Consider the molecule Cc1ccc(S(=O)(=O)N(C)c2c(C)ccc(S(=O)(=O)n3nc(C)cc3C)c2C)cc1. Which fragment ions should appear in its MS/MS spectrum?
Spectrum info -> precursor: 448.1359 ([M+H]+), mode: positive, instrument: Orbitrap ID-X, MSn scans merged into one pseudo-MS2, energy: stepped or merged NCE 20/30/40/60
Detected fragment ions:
65.038/414; 67.054/181; 91.054/455 "C7H7+"; 111.026/231 "C6H7S+"; 121.089/214; 132.081/179 "C9H10N+"; 139.021/1000 "C7H7OS+"; 147.068/126; 150.091/201; 270.095/121 "C16H16NOS+"; 288.106/192 "C16H18NO2S+"; 448.137/198 "C21H26N3O4S2+"
